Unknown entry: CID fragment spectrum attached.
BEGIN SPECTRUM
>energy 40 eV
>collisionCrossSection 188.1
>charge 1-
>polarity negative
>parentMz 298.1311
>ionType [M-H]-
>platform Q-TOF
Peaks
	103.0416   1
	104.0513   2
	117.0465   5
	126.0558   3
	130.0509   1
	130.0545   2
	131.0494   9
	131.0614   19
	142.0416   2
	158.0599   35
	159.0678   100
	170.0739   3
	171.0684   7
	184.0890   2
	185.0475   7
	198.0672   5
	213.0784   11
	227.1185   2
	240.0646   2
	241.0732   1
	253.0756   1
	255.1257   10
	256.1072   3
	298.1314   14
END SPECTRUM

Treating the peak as [M-H]- leaves a neutral of 298.1311 + 1.0073 = 299.1384 Da.
Filtering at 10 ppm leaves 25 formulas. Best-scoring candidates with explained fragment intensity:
C15H17N5O2 +0.5 ppm, 100%
C13H22N3O3P -5.0 ppm, 95%
C13H16F3N5 +8.7 ppm, 94%
Record: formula C15H17N5O2; mass accuracy +0.5 ppm; RDBE 10; chosen by fragment support.
How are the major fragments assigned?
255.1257 C14H15N4O-, loss of isocyanic acid (CHNO)
213.0784 C11H9N4O-, loss of C4H7NO
159.0678 C8H7N4-, loss of C7H9NO2
158.0599 C10H8NO-, loss of C5H8N4O
131.0494 C9H7O-, loss of C6H9N5O
These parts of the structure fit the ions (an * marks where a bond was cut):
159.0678 *Nc1ccc(-c2nnc[nH]2)cc1
Final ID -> CCN1CC(C(=O)Nc2ccc(-c3nnc[nH]3)cc2)CC1=O | C15H17N5O2
